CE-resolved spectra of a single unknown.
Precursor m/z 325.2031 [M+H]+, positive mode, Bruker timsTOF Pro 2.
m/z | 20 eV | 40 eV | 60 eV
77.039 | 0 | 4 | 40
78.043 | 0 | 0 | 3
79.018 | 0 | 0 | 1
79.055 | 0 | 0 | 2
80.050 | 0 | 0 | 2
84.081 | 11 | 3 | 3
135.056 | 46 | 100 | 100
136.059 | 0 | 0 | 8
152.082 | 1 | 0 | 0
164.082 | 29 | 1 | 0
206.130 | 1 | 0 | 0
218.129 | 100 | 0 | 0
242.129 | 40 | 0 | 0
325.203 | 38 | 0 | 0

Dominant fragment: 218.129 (C12H16N3O+) at low energy, 135.056 (C7H7N2O+) at high energy.
FRAGMENTS: 218.129 C12H16N3O+; 164.082 C8H10N3O+; 135.056 C7H7N2O+; 84.081 C5H10N+; 77.039 C6H5+
FORMULA: C19H24N4O
SMILES: C1CC(Nc2ccccc2C)CCN1C(=O)c1cc(C2CC2)[nH]n1
